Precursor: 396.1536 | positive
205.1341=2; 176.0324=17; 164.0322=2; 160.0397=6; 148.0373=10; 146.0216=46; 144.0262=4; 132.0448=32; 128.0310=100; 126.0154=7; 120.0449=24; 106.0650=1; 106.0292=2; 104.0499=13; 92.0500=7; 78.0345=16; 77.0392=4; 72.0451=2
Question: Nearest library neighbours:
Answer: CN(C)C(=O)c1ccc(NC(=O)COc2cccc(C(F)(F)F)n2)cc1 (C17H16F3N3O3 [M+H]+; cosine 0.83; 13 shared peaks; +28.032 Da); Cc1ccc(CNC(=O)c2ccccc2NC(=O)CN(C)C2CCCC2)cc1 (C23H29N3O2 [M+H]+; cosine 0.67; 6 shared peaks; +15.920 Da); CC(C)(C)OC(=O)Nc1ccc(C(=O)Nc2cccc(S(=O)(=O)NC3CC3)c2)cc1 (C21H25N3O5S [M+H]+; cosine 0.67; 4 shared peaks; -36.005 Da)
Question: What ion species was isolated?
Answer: [M+H]+
Question: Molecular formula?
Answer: C19H20F3N3O3
Question: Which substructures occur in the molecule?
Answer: amide; benzene ring; pyridine; trifluoromethyl
Question: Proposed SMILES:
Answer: CCN(CC)C(=O)c1ccc(NC(=O)COc2cccc(C(F)(F)F)n2)cc1
Question: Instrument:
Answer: Bruker timsTOF Pro 2
Question: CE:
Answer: 60 eV
Question: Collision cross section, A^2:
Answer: 194.9
